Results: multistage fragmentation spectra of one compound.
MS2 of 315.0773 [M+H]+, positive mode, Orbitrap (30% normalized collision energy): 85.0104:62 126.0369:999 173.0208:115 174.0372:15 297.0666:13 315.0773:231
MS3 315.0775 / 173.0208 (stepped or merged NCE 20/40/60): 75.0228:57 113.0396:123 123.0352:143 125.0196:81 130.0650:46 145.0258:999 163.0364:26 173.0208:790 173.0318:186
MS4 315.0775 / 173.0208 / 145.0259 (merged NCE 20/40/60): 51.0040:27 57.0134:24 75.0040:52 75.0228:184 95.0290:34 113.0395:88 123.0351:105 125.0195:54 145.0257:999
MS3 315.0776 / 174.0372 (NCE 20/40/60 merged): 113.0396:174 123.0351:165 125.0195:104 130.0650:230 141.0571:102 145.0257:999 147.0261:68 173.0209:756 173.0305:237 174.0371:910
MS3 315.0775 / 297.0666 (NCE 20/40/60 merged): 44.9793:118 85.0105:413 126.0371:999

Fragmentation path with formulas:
C14H14F3N2OS+, minus C6H10N2S gives C8H4F3O+, minus CO gives C7H4F3+
C14H14F3N2OS+, minus H2O gives C14H12F3N2S+
1. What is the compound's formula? C14H13F3N2OS
2. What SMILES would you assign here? Cc1nc(CCNC(=O)c2ccc(C(F)(F)F)cc2)cs1
